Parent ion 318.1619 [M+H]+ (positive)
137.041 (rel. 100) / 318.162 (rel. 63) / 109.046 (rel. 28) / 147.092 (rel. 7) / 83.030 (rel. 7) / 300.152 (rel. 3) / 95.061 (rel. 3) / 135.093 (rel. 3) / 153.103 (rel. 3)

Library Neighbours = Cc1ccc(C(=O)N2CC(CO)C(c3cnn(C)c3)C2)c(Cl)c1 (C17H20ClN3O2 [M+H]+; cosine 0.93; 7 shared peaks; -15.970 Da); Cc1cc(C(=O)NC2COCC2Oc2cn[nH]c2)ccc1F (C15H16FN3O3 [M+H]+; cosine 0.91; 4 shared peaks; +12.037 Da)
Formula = C17H20FN3O2
Fragments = 300.152 C17H19FN3O+, 137.041 C8H6FO+, 109.046 C7H6F+
Groups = amide; alcohol; benzene ring; pyrrolidine; pyrazole; aryl fluoride
Smiles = O=C(c1cccc(C)c1F)N1CC(CO)C(c2cnn(C)c2)C1
Instrument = Bruker timsTOF Pro 2
Collision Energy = 20/40/60 eV combined
Ccs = 176.6
